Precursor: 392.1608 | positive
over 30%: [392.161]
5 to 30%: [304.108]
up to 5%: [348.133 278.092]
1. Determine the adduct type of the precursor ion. [M+H]+
2. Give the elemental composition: C22H21N3O4
3. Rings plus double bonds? 14
4. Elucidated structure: n1cnc2cc3c(cc2c1Nc1cccc(C#C)c1)OCCOCCOCCO3
5. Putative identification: Icotinib
6. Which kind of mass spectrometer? Orbitrap ID-X
7. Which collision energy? NCE 20%
